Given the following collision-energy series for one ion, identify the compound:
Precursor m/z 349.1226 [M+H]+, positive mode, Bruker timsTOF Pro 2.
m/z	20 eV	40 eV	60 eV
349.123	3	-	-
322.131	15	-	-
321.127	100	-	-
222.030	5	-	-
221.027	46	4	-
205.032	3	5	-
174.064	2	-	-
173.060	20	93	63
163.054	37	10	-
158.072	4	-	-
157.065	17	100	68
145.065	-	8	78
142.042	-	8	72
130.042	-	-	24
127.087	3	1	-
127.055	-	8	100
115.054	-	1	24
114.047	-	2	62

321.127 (C16H21N2O3S+) rules the low-energy spectrum, and 127.055 (C10H7+) rules the high-energy one.
Proposed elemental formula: C17H20N2O4S
Which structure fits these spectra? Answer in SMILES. CCC1C(=O)NCCN1S(=O)(=O)c1ccc(OC)c2ccccc12
